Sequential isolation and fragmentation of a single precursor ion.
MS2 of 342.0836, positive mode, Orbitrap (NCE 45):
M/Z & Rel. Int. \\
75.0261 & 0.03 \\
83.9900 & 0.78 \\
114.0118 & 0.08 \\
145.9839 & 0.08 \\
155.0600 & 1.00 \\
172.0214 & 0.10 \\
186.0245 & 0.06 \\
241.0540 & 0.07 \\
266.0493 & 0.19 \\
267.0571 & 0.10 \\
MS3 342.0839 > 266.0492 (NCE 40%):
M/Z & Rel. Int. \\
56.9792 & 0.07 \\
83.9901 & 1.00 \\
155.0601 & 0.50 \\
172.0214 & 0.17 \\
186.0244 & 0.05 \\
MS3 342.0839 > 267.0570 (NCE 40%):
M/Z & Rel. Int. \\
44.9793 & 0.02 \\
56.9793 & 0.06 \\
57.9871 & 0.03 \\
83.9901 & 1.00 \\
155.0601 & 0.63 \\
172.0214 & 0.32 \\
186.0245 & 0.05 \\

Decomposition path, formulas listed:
C16H16N5S2+ -(C3H8S)-> C13H8N5S+
C16H16N5S2+ -(C3H7S)-> C13H9N5S+
Adduct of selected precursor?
[M+H]+
Molecular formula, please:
C16H15N5S2
Q: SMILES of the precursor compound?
CC(C)SCc1nnc2sc(-c3cccc4cccnc34)nn12
